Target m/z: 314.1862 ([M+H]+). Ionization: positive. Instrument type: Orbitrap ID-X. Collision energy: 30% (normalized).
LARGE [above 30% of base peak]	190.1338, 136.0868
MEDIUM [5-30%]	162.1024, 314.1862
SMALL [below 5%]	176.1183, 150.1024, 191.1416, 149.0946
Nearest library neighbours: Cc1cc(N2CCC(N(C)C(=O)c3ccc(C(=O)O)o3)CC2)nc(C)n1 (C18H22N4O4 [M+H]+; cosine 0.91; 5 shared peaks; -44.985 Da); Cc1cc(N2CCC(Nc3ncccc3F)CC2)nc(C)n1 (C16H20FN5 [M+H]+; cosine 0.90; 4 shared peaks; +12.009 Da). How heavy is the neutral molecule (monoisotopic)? 313.1790. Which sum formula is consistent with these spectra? C18H23N3O2. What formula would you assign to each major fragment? 190.1338 C11H16N3+; 162.1024 C9H12N3+; 136.0868 C7H10N3+. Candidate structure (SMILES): O(C)c1ccc(OC2CCN(c3ncc(C)c(C)n3)CC2)cc1. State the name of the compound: 2-[4-(4-methoxyphenoxy)piperidin-1-yl]-4,5-dimethylpyrimidine.
